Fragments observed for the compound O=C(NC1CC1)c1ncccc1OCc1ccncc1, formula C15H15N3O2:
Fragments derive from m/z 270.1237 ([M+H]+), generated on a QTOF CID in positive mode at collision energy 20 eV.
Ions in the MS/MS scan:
tall (> 30 %): 213.0669 / 270.1243 / 93.0579 / 185.0719 | medium (5–30 %): 187.0878 / 161.0717 / 149.1085 / 92.0498 | short (≤ 5 %): 231.0771 / 150.0426 / 252.1127 / 149.0721 / 106.0659 / 169.0772
